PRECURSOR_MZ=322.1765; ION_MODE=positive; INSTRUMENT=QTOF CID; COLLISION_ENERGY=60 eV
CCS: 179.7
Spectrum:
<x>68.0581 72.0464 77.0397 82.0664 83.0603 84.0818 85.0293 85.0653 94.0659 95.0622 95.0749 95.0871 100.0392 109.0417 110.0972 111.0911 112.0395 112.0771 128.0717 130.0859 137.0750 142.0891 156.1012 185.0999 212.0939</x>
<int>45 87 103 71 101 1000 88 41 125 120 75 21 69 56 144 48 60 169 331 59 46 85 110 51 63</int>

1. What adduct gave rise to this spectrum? [M+H]+
2. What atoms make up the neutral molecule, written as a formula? C16H23N3O4
3. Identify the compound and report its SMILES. C1CN(C(=O)CCc2nc(C3CCCC3)no2)CC1(C)C(=O)O
